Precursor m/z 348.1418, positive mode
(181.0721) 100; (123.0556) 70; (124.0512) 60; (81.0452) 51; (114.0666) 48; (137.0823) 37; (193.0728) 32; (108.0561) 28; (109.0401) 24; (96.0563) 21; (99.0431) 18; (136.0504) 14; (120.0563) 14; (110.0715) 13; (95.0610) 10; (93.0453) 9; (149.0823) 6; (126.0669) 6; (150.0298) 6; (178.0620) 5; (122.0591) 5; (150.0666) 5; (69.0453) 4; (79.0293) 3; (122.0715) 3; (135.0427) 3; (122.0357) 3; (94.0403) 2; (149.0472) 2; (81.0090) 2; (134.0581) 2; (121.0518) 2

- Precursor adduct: [M+H]+
- Which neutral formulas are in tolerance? C14H17N7O4 (+0.9 ppm), C9H20F3N7O2S (-1.7 ppm), C19H19F2NO3 (+3.5 ppm), C14H18ClN9 (-8.2 ppm), C13H24F3NO4S (-9.5 ppm); 66 CHNOPSFCl formulas within 10 ppm
- Neutral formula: C14H17N7O4
- Formula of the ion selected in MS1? C14H18N7O4+
- What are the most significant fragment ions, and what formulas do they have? 181.0721 C7H9N4O2+; 124.0512 C5H6N3O+; 123.0556 C6H7N2O+
- Groups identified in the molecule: amide, methoxy, imidazole, pyrazole, pyrimidine
- Please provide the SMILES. COc1cc(NC(=O)CCn2cnc3c2c(=O)n(C)c(=O)n3C)n[nH]1
- Proper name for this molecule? 3-(1,3-dimethyl-2,6-dioxo-2,3,6,7-tetrahydro-1H-purin-7-yl)-N-(5-methoxy-1H-pyrazol-3-yl)propanamide
- MS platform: Bruker timsTOF Pro 2
- Collision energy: 60 eV
- Collision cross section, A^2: 177.6
